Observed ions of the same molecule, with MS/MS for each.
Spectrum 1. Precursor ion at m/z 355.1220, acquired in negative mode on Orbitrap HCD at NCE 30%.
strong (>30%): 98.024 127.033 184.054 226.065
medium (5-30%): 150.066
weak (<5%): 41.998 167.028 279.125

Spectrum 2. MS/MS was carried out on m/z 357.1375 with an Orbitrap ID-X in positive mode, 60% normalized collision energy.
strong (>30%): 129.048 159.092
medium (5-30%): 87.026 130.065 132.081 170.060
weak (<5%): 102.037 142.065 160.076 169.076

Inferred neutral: 356.1293 from 355.1220 as [M-H]-; 356.1302 from 357.1375 as [M+H]+
formula: C18H20N4O2S
fragments: from the [M+H]+ precursor, 170.060 C11H8NO+; 159.092 C10H11N2+; 132.081 C9H10N+; 130.065 C9H8N+; 129.048 C5H9N2S+
smiles: CC(=O)NC(Cc1c[nH]c2ccccc12)C(=O)Nc1nc(C)c(C)s1
